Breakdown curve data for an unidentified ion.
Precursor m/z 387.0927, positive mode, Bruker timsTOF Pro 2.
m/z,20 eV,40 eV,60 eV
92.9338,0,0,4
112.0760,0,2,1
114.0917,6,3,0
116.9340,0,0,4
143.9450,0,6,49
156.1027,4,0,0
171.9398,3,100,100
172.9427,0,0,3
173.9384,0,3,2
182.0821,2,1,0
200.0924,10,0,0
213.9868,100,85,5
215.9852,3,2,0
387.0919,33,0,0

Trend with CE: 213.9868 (C8H9BrNO+) dominant early, 171.9398 (C5H3BrNO+) dominant late.
adduct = [M+H]+
formula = C16H23BrN2O4
smiles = CC(C)n1cc(Br)cc1C(=O)N(CCC(=O)O)CC1CCCO1
name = 3-{1-[4-bromo-1-(propan-2-yl)-1H-pyrrol-2-yl]-N-[(oxolan-2-yl)methyl]formamido}propanoic acid
